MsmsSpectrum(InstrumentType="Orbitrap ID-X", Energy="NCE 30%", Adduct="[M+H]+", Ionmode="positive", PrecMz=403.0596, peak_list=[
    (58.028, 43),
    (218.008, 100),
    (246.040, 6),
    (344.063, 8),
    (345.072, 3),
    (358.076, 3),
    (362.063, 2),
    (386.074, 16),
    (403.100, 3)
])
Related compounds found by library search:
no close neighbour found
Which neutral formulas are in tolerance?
C16H16F2N2O4S2 (+0.9 ppm), C11H14N8O5S2 (-1.3 ppm), C12H15N6O6PS (+2.9 ppm), C21H13F3O3S (-3.5 ppm); 128 CHNOPSFCl formulas within 5 ppm
From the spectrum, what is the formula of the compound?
C16H16F2N2O4S2
Class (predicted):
Benzenoids > Benzene and substituted derivatives > Benzenesulfonamides
Identify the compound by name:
PEPA
SMILES:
NC(=O)COc1c(F)cc(SCCNS(=O)(=O)c2ccccc2)cc1F
